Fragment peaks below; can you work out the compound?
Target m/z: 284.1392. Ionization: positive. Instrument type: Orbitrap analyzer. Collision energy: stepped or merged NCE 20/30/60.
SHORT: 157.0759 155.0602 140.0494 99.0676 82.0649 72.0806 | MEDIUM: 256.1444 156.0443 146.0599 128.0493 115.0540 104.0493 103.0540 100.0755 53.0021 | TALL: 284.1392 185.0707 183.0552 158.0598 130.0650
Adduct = [M+H]+
Formula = C16H17N3O2
Smiles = CC1CN(C(=O)c2cncnc2-c2ccccc2)CCO1
